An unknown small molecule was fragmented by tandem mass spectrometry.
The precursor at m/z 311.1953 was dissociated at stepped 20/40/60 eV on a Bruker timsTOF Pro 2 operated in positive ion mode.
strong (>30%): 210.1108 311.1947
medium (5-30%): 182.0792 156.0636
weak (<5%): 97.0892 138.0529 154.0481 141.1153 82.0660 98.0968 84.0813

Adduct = [M+H]+
Formula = C14H25F3N2O2
Groups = alcohol, tertiary amine, piperidine, morpholine, trifluoromethyl
Smiles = FC(F)(F)C(C)(O)CN1CCC(N2CCOCC2C)CC1
